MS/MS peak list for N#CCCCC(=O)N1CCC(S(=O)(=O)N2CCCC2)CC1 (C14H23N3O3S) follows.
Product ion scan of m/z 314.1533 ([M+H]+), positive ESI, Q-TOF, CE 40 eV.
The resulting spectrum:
mz:72.082 | rel:2
mz:84.081 | rel:100
mz:96.045 | rel:10
mz:125.071 | rel:4
mz:148.043 | rel:8
mz:152.108 | rel:3
mz:179.118 | rel:5
CCS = 166.6
